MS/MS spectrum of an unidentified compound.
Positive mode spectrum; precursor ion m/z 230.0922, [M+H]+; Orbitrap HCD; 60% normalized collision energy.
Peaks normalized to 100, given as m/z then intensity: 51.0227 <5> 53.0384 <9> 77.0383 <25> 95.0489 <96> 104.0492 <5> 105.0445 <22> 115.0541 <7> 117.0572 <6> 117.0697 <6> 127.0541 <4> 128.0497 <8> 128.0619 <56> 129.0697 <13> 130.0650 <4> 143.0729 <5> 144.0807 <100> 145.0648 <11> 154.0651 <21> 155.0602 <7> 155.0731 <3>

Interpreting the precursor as [M+H]+ gives M = 230.0922 - 1.0073, i.e. 229.0849 Da.
Searched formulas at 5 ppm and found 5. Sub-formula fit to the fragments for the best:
C12H11N3O2 -0.9 ppm, 100%
C9H15ClF3N +1.8 ppm, 3%
C7H12ClN7 +2.8 ppm, 19%
C7H11F4N3O +4.8 ppm, 11%
C7H14F3N3S -4.9 ppm, 8%
C7H12ClN7 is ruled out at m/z 155.0602, a fragment that C12H11N3O2 explains as C10H7N2+.
Best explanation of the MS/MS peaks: C12H11N3O2 (-0.9 ppm, RDBE 9).
Main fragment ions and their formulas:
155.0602 C10H7N2+, loss of C2H5NO2
77.0383 C6H5+, loss of C6H7N3O2; phenyl
Assign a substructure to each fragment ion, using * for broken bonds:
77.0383 *c1ccccc1
What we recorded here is 5-cyclopropyl-1-phenyl-1H-1,2,3-triazole-4-carboxylic acid, with formula C12H11N3O2 and SMILES O=C(O)c1nnn(-c2ccccc2)c1C1CC1.
